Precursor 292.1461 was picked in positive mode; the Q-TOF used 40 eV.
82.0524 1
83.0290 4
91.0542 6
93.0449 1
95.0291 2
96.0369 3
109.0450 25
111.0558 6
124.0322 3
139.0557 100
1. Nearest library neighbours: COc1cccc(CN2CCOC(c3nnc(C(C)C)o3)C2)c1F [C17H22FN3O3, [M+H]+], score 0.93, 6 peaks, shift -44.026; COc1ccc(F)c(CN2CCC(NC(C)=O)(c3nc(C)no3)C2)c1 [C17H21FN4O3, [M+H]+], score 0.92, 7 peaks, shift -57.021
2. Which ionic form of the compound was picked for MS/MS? [M+H]+
3. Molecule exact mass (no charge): 291.1383
4. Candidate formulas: C15H18FN3O2 (+1.8 ppm), C12H22ClF4N (+3.9 ppm), C18H17N3O (+5.7 ppm), C12H22FN3O2S (-9.8 ppm); 18 CHNOPSFCl formulas within 10 ppm
5. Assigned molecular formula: C15H18FN3O2
6. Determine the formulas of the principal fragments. 139.0557 C8H8FO+; 111.0558 C5H7N2O+; 109.0450 C7H6F+
7. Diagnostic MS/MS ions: 109.0450 = fluorobenzyl, 91.0542 = benzyl/tropylium
8. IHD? 8
9. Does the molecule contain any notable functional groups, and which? alcohol; methoxy; secondary amine; benzene ring; pyrazole; aryl fluoride
10. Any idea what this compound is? (1R,2R,3S)-3-{[(2-fluoro-5-methoxyphenyl)methyl]amino}-2-(1H-pyrazol-1-yl)cyclobutan-1-ol
11. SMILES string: COc1ccc(F)c(CNC2CC(O)C2n2cccn2)c1
